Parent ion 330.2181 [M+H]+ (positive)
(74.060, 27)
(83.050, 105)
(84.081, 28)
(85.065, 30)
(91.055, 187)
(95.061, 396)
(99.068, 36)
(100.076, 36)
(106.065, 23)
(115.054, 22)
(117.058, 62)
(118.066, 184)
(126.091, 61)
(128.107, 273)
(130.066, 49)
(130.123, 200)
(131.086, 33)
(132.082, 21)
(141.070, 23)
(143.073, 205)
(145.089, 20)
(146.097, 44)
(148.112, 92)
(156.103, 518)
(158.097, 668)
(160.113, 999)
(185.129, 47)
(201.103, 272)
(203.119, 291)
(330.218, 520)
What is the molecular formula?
C19H27N3O2
Assigned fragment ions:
160.113 C11H14N+; 156.103 C8H14NO2+; 95.061 C5H7N2+
Identify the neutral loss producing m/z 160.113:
C8H14N2O2
Deduced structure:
O=C(CC1CCCC1)NC1CCC(C(=O)Nc2ccncc2)CC1
Instrument:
Bruker timsTOF Pro 2
CE:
20/40/60 eV combined
CCS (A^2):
178.0
